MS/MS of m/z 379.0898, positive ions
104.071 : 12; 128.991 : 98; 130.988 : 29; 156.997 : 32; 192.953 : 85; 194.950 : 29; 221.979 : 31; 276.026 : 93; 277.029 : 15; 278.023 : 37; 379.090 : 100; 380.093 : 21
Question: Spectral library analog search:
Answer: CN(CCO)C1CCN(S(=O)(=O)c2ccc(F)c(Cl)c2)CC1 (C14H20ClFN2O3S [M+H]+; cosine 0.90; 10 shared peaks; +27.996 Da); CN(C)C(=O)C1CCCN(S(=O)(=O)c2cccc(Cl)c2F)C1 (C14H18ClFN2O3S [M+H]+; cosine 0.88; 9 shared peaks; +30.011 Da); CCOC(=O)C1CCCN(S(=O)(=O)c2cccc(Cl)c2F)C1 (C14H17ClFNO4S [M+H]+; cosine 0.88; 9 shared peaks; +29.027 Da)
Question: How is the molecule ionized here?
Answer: [M+H]+
Question: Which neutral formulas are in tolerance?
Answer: C11H22O12S (-1.8 ppm), C15H20ClFN2O4S (+2.4 ppm), C12H14N10OS2 (+8.4 ppm); 167 CHNOPSFCl formulas within 10 ppm
Question: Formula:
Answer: C15H20ClFN2O4S
Question: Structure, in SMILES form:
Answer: CCN(CC(=O)O)C1CCN(S(=O)(=O)c2cccc(Cl)c2F)CC1
Question: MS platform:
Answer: Bruker timsTOF Pro 2
Question: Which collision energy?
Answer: 20/40/60 eV combined
Question: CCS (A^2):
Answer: 183.9
